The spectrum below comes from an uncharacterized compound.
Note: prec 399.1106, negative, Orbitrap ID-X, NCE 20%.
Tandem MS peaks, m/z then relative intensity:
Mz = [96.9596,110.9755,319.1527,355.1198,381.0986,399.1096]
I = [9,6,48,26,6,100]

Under [M-H]-, neutral M equals 399.1106 + 1.0073 = 400.1179 Da.
Formula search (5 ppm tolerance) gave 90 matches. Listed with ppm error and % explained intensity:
C13H24F4O7S 0.0 ppm, 66%
C19H25FO4S2 +0.1 ppm, 66%
C12H25N4O7PS -0.7 ppm, 94%
C13H25ClN4O6S -1.1 ppm, 94%
C18H24O8S -3.3 ppm, 94%
Parsimony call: C18H24O8S (-3.3 ppm, RDBE 7) beats C12H25N4O7PS, which covers the fragments equally but needs more heteroatom kinds.
Annotated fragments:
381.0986 C18H21O7S-, loss of water (H2O)
355.1198 C17H23O6S-, loss of carbon dioxide (CO2)
319.1527 C18H23O5-, loss of sulfur trioxide (O3S)
96.9596 HO4S-, loss of C18H22O4; hydrogen sulfate
Fragments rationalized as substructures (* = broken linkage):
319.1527 *Oc1cc(O)c2c(c1)C=CCCCC(O)CCCC(C)OC2=O
96.9596 *OS(=O)(=O)O
The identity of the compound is c1(O)cc(OS(=O)(=O)O)cc2c1C(=O)OC(C)CCCC(O)CCCC=C2, formula C18H24O8S.
State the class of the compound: Organic acids and derivatives > Organic sulfuric acids and derivatives
